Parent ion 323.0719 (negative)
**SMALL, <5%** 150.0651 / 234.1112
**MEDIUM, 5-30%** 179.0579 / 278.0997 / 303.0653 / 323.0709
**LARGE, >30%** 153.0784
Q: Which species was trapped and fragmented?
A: [M-H]-
Q: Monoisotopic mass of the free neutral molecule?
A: 324.0789
Q: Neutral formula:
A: C14H14ClFN4O2
Q: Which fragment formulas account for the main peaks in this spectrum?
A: 303.0653 C14H12ClN4O2-; 179.0579 C7H7N4O2-; 153.0784 C6H9N4O-
Q: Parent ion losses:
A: FH (hydrogen fluoride) to 303.0653
Q: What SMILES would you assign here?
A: N(C(=O)Cc1c(F)cccc1Cl)C1CCOC1c1ncn[nH]1
Q: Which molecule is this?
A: 2-(2-chloro-6-fluorophenyl)-N-[(2R,3S)-2-(1H-1,2,4-triazol-5-yl)oxolan-3-yl]acetamide
Q: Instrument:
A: Bruker timsTOF Pro 2
Q: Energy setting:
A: 20 eV
Q: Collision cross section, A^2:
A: 175.7
